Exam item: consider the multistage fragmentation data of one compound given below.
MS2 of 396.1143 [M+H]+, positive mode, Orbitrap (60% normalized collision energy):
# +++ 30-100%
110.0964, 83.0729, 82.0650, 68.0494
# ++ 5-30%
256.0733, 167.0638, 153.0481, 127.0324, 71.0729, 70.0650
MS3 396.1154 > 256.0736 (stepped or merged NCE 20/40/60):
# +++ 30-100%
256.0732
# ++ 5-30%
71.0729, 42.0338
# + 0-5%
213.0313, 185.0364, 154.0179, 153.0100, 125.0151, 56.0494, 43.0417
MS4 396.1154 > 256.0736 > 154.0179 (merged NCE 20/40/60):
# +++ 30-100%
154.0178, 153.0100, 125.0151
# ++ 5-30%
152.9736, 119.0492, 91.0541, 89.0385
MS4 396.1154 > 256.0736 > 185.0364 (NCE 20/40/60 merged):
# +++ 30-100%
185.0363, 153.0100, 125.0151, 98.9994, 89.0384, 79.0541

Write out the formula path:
C18H23ClN3O3S+ -(C6H8N2S)-> C12H15ClNO3+ -(C4H8NO2)-> C8H7ClO+
C18H23ClN3O3S+ -(C6H8N2S)-> C12H15ClNO3+ -(C3H5NO)-> C9H10ClO2+
{"formula": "C18H22ClN3O3S", "smiles": "COC(=O)c1ccc(OCCN2CCCC(c3nnc(C)s3)C2)c(Cl)c1"}
